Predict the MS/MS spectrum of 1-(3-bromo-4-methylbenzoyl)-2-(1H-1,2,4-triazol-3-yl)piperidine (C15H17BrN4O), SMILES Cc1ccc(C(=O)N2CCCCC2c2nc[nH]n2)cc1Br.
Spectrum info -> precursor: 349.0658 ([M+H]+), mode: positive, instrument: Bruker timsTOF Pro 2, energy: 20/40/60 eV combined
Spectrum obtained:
349.0661; I=444 <C15H18BrN4O+>
196.9602; I=999 <C8H6BrO+>
168.9653; I=391 <C7H6Br+>
151.0988; I=30 <C7H11N4+>
90.0470; I=123 <C7H6+>
89.0394; I=73 <C7H5+>
CCS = 173.0
